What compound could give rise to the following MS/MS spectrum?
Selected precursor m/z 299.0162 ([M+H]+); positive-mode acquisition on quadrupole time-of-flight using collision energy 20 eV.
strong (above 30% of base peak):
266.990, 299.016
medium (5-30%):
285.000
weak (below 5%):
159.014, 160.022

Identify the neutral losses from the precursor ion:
CH4O (methanol) to 266.990
Give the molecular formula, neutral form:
C11H10N2O4S2
Substructures:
ester; methoxy; sulfonamide; benzene ring; thiazole
Output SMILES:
COC(=O)c1nc(-c2ccc(S(N)(=O)=O)cc2)cs1
